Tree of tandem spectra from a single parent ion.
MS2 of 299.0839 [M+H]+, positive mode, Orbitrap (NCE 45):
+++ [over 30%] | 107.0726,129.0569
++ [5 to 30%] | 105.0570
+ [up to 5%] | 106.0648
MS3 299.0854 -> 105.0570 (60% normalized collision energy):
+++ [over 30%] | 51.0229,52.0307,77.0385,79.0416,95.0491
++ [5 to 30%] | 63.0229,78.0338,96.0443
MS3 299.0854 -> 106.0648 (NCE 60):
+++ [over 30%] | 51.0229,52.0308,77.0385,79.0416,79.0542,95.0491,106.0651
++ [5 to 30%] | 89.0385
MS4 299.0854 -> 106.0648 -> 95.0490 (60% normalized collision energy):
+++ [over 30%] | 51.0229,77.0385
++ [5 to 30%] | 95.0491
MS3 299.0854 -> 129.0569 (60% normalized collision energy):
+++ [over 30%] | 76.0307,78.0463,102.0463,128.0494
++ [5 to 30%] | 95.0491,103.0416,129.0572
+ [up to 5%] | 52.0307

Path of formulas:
C16H15N2O2S+ -(C9H8NO2S)-> C7H7N+
C16H15N2O2S+ -(C9H7NO2S)-> C7H8N+
C16H15N2O2S+ -(C7H8NO2S)-> C9H7N+
FORMULA	C16H14N2O2S
SMILES	Cc1ccccc1NS(=O)(=O)c1cccc2ncccc12
NAME	N-(2-methylphenyl)quinoline-5-sulfonamide
